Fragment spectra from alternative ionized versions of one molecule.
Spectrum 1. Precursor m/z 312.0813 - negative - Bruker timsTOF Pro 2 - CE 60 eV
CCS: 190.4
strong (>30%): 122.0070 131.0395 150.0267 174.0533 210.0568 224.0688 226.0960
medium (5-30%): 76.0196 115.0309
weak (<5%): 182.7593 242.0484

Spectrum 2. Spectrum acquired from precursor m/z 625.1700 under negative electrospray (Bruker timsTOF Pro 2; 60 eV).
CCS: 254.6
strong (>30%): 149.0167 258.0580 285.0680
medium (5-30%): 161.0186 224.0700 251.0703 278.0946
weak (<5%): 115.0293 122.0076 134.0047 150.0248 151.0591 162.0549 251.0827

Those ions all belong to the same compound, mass 313.0886 from 312.0813 as [M-H]-, 313.0886 from 625.1700 as [2M-H]-.
Formula: C16H15N3O2S
Fragments: from the [M-H]- precursor, 150.0267 C7H6N2S-; 122.0070 C6H4NS-
Smiles: Cc1ccc(C(=O)N2CCc3c(sc(N)c3C#N)C2)cc1O
